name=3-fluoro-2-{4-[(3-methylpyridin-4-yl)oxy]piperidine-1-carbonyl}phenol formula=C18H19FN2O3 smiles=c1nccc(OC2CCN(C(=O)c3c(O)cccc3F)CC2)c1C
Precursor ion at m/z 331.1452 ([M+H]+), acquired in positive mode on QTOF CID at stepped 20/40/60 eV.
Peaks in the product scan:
[331.1459,7] = C18H20FN2O3+
[222.0931,8] = C12H13FNO2+
[139.0194,11] = C7H4FO2+
[110.0605,100] = C6H8NO+
[84.0816,16] = C5H10N+
Ion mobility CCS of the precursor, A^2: 182.6
